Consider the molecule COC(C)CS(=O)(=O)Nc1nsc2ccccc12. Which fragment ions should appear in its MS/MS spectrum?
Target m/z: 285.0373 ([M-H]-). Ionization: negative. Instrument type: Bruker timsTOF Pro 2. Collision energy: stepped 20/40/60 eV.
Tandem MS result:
64.0074 23, 102.0356 317, 115.0307 41, 117.0462 38, 120.9994 50,
147.0034 35 = C7H3N2S-, 148.0104 513 = C7H4N2S-, 211.9726 91 = C7H4N2O2S2-, 253.0121 186 = C10H9N2O2S2-, 285.0381 999 = C11H13N2O3S2-
Ion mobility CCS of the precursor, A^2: 161.6
